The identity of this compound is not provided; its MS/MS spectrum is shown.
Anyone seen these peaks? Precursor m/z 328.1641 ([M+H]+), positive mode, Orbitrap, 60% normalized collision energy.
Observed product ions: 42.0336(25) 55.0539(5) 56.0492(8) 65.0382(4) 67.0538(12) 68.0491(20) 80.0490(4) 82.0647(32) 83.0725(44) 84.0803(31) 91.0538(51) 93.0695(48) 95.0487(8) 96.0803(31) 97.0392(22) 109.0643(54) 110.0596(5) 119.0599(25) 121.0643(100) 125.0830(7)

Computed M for [M+H]+: 328.1641 - 1.0073 = 327.1568
Exam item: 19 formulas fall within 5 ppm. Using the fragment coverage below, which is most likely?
C11H18FN9O2 +0.2 ppm, 100%
C12H22N7O2P -1.3 ppm, 100%
C13H22ClN7O -1.9 ppm, 100%
C14H17N9O +3.7 ppm, 100%
C18H21N3O3 -4.5 ppm, 100%
Tie-break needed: C18H21N3O3 = C14H17N9O on fragment coverage. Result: C18H21N3O3 (-4.5 ppm, RDBE 10).
Going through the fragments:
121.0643 C8H9O+, loss of C10H13N3O2
109.0643 C7H9O+, loss of C11H13N3O2
96.0803 C6H10N+, loss of C12H12N2O3
93.0695 C7H9+, loss of C11H13N3O3
91.0538 C7H7+, loss of C11H15N3O3
84.0803 C5H10N+, loss of C13H12N2O3; tetrahydropyridinium (piperidine type)
83.0725 C5H9N+, loss of C13H13N2O3
82.0647 C5H8N+, loss of C13H14N2O3
42.0336 C2H4N+, loss of C16H18N2O3
Likely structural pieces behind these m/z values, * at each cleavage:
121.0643 *COc1cccc(C)c1
109.0643 *Oc1cccc(C)c1
93.0695 *c1cccc(C)c1
91.0538 *c1cccc(C)c1
The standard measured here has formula C18H21N3O3 and structure Cc1cccc(OCC(=O)N2CCC(Oc3cnccn3)CC2)c1.
